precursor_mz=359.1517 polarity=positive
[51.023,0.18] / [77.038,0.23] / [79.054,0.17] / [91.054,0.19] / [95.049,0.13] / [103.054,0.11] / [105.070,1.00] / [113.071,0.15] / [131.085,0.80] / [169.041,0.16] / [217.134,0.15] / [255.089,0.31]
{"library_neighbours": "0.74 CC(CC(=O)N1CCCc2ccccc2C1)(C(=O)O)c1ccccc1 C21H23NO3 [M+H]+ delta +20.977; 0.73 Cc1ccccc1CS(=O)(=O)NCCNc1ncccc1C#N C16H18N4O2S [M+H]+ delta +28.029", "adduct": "[M+H]+", "formula": "C20H23ClN2O2", "smiles": "Cc1cc(OC(C)C(=O)NN=CCC(C)c2ccccc2)ccc1Cl", "instrument": "Orbitrap ID-X, MSn scans merged into one pseudo-MS2", "collision_energy": "merged NCE 20/30/40/60"}
